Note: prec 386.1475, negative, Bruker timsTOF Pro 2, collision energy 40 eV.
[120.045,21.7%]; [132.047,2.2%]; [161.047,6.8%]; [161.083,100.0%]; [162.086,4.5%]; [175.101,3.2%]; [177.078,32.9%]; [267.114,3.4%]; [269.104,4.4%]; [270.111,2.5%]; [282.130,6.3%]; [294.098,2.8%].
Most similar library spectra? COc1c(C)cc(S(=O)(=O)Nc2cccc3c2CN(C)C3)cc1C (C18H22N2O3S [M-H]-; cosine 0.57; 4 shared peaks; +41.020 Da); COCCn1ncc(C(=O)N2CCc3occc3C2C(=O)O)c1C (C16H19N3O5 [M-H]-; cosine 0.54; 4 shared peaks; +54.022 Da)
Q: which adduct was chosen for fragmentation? [M+HCOO]-
Molecular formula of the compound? C17H19N5O3
Structure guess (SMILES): CCCc1cc(Oc2ccc(OCC(=O)NC)cc2)n2ncnc2n1
Known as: N-methyl-2-[4-({5-propyl-[1,2,4]triazolo[1,5-a]pyrimidin-7-yl}oxy)phenoxy]acetamide
